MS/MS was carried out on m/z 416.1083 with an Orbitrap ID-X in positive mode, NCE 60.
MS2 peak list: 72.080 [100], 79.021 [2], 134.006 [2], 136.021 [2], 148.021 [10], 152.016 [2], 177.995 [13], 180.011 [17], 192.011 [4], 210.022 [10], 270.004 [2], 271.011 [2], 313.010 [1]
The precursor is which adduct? [M+H]+. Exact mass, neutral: 415.1024. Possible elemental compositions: C18H12F3N7O2 (+1.4 ppm), C20H21N3O3S2 (-3.4 ppm), C13H23Cl2N5O6 (-3.7 ppm); 104 CHNOPSFCl formulas within 5 ppm. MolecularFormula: C20H21N3O3S2. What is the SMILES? COC(=O)c1c(NC(=O)c2nc3ccccc3s2)sc2c1CCN(C(C)C)C2.
